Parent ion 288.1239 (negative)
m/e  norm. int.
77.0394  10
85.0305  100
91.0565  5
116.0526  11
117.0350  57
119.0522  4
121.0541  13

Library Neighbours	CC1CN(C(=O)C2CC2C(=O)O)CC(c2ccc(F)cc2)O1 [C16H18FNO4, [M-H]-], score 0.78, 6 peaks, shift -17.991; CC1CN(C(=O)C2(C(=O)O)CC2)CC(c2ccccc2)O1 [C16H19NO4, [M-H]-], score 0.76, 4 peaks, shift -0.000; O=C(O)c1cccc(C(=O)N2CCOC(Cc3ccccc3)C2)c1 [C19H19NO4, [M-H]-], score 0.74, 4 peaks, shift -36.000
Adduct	[M-H]-
Neutral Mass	289.1314
Formula	C16H19NO4
Fragments	121.0541 C7H7NO-, 119.0522 C8H7O-, 117.0350 C8H5O-, 116.0526 C8H6N-, 91.0565 C7H7-, 85.0305 C4H5O2-, 77.0394 C6H5-
Smiles	CC1CN(C(=O)C2CC2C(=O)O)CC(c2ccccc2)O1
Instrument	Bruker timsTOF Pro 2
Collision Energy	60 eV
Ccs	180.6
